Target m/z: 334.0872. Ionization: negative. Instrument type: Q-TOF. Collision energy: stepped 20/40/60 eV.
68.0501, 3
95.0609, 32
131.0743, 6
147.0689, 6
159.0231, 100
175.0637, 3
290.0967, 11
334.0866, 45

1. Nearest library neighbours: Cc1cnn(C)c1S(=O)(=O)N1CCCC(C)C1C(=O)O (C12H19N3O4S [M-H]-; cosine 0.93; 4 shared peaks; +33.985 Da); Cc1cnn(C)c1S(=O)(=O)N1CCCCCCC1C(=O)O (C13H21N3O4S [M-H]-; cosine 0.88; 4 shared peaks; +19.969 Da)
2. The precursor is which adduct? [M-H]-
3. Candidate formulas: C9H16F3N3O7 (+1.3 ppm), C15H17N3O4S (+1.5 ppm), C11H21F3NO3PS (+3.9 ppm), C15H17F4NOS (-6.6 ppm); 75 CHNOPSFCl formulas within 10 ppm
4. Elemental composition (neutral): C15H17N3O4S
5. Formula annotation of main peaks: 290.0967 C14H16N3O2S-, 175.0637 C10H9NO2-, 159.0231 C5H7N2O2S-, 147.0689 C9H9NO-, 131.0743 C9H9N-, 95.0609 C5H7N2-
6. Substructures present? carboxylic acid; aniline nitrogen; sulfonamide; benzene ring; pyrazole
7. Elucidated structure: Cc1cnn(C)c1S(=O)(=O)N1CCCc2c(C(=O)O)cccc21
